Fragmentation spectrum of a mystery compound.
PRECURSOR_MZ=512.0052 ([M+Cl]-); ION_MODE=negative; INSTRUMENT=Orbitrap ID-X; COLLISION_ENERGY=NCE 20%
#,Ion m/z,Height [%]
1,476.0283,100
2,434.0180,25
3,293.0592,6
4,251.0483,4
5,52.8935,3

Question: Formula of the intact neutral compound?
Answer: C20H20BrN3O4S
Question: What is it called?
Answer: N-[4-(3-{[(4-BROMOPHENYL)METHYL]SULFAMOYL}-4-METHYLPHENYL)-3-METHYL-1,2-OXAZOL-5-YL]ACETAMIDE
Question: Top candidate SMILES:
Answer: CC(=O)Nc1onc(C)c1-c1ccc(C)c(S(=O)(=O)NCc2ccc(Br)cc2)c1
